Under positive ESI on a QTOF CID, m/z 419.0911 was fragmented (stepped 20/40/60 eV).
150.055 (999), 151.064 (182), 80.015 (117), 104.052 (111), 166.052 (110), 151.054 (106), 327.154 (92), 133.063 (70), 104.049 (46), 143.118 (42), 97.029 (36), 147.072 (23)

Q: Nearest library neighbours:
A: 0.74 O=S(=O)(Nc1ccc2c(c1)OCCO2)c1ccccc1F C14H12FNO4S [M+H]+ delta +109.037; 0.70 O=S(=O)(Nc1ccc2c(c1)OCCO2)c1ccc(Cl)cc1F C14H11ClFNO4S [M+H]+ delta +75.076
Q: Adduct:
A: [M+H]+
Q: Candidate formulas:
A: C19H18N2O7S (+0.8 ppm), C21H19ClO7 (+4.5 ppm), C14H21ClF6O3S (+8.2 ppm); 272 CHNOPSFCl formulas within 10 ppm
Q: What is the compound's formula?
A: C19H18N2O7S
Q: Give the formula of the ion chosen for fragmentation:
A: C19H19N2O7S+
Q: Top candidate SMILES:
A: O=C(O)C1CC(=O)N(c2ccc(S(=O)(=O)Nc3ccc4c(c3)OCCO4)cc2)C1
Q: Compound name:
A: 1-{4-[(2,3-dihydro-1,4-benzodioxin-6-yl)sulfamoyl]phenyl}-5-oxopyrrolidine-3-carboxylic acid
